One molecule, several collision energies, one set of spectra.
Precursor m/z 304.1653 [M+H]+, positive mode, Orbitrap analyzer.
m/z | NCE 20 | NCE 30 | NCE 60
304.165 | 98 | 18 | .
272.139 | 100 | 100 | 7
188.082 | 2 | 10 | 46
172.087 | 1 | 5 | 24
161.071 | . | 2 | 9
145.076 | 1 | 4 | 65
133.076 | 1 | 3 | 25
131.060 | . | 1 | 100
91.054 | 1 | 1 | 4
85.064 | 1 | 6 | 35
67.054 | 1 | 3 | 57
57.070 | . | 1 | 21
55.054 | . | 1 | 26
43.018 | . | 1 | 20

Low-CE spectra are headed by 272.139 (C15H18N3O2+); high-CE spectra are headed by 131.060 (C8H7N2+).
Q: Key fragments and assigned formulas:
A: 272.139 C15H18N3O2+; 188.082 C10H10N3O+; 172.087 C10H10N3+; 145.076 C9H9N2+; 133.076 C8H9N2+; 131.060 C8H7N2+; 85.064 C5H9O+; 67.054 C5H7+
Q: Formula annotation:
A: C16H21N3O3
Q: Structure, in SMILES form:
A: COCc1nc2ccccc2n1CC(=O)NCC1CCCO1
